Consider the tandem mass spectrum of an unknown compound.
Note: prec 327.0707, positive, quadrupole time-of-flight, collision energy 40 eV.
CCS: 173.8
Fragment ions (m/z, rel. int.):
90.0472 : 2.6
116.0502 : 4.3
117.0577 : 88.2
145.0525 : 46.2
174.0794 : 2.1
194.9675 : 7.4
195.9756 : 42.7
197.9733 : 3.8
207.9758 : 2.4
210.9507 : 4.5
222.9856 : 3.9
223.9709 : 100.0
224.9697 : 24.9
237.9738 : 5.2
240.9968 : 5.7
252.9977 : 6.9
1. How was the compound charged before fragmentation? [M+H]+
2. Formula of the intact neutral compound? C14H19BrN2O2
3. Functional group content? amide, alcohol, pyridine, aryl bromide
4. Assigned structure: c1nc(C2CC2)c(C(=O)NCC(O)C(C)C)cc1Br
5. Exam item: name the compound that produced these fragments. 5-bromo-2-cyclopropyl-N-(2-hydroxy-3-methylbutyl)pyridine-3-carboxamide
